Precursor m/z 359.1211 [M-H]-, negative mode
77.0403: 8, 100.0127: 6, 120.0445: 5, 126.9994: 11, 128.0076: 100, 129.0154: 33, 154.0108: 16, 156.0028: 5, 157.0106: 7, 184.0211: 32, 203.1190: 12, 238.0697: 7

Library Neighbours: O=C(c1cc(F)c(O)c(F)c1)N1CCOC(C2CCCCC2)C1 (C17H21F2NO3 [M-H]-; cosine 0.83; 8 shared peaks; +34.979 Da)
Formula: C19H18F2N2O3
Fragments: 203.1190 C12H15N2O-, 184.0211 C8H4F2NO2-, 154.0108 C7H2F2NO-, 129.0154 C6H3F2O-, 128.0076 C6H2F2O-
Smiles: O=C(NC1CCN(C(=O)c2cc(F)c(O)c(F)c2)CC1)c1ccccc1
Instrument: Bruker timsTOF Pro 2
Collision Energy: 60 eV
Ccs: 189.6
